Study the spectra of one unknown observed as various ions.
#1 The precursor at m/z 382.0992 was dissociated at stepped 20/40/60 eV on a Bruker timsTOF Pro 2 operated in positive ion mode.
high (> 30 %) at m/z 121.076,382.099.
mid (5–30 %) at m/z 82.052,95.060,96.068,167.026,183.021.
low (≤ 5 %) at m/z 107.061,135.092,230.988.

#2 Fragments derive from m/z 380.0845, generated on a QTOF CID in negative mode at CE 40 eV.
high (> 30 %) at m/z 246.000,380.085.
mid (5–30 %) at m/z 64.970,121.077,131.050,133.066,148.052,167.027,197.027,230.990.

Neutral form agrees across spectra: 381.0919 from 382.0992 as [M+H]+, 381.0918 from 380.0845 as [M-H]-.
Provide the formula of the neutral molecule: C17H20ClN3O3S. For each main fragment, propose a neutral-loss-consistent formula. from the [M+H]+ precursor, 167.026 C9H8ClO+, 121.076 C7H9N2+, 96.068 C5H8N2+, 95.060 C5H7N2+, 82.052 C4H6N2+. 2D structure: CC1Cc2cc(S(=O)(=O)NCC3CCc4nccn4C3)cc(Cl)c2O1.
